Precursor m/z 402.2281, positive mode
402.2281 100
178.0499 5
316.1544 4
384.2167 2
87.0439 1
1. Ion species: [M+H]+
2. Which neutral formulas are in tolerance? C23H31NO5 (+1.5 ppm), C13H32FN7O4S (-3.1 ppm), C17H33F2NO7 (-4.2 ppm); 30 CHNOPSFCl formulas within 5 ppm
3. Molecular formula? C23H31NO5
4. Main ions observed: 316.1544 C18H22NO4+; 178.0499 C9H8NO3+
5. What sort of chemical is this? Isoindoles and derivatives / Isoindolines
6. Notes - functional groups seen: lactam; phenol; alcohol; benzene ring
7. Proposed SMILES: CC1CCC2C(C)(C)C(O)C(O)CC2(C)C12Cc1c(O)cc3c(c1O2)CNC3=O
8. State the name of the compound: Chartarlactam J
9. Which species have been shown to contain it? Stachybotrys chartarum
10. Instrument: Orbitrap ID-X
11. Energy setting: NCE 20%
